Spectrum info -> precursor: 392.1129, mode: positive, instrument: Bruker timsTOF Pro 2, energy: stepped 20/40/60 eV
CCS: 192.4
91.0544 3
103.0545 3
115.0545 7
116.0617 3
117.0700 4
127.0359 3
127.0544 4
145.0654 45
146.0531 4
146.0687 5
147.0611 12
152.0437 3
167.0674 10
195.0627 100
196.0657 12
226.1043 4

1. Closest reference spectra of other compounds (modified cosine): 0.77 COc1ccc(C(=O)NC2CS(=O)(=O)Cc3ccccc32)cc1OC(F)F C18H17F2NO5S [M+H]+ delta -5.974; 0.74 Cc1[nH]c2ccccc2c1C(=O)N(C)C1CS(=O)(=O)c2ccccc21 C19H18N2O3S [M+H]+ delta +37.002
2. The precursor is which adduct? [M+H]+
3. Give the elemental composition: C20H19F2NO3S
4. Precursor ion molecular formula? C20H20F2NO3S+
5. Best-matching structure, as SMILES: CN(C(=O)c1ccc(C2(C)CC2(F)F)cc1)C1CS(=O)(=O)c2ccccc21
